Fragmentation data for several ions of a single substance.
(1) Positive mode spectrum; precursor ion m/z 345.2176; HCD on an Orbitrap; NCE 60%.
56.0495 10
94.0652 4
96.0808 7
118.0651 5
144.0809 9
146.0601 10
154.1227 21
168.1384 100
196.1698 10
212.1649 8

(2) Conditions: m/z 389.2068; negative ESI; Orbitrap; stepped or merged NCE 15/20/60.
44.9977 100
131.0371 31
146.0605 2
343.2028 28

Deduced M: 344.2103 from 345.2176 as [M+H]+; 344.2086 from 389.2068 as [M+HCOO]-.
State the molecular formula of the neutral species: C20H28N2O3
Write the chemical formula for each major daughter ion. from the [M+HCOO]- precursor, 343.2028 C20H27N2O3-; 131.0371 C8H5NO-
Identify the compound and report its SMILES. OC(COc1ccc2cc[nH]c2c1)CN1CCC2(CCOCC2)CC1
